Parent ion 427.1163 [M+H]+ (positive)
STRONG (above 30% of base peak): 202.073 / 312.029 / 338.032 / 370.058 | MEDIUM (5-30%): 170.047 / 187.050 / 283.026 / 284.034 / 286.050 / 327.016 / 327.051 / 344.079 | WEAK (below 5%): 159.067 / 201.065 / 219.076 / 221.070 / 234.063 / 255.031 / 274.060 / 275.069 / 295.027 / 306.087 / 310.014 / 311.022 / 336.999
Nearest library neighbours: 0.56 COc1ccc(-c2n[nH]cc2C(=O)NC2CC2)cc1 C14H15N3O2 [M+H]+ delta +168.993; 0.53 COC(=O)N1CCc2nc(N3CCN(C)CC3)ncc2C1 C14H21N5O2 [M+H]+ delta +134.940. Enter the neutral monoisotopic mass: 426.1095. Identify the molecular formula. C21H19ClN4O4. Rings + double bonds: 14. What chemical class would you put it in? Quinolines and derivatives / Quinoline carboxamides. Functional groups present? amide; methoxy; urea; benzene ring; pyridine; aryl chloride. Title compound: Lenvatinib. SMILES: COc1cc2nccc(Oc3ccc(NC(=O)NC4CC4)c(Cl)c3)c2cc1C(N)=O. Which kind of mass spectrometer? Orbitrap ID-X. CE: NCE 60.
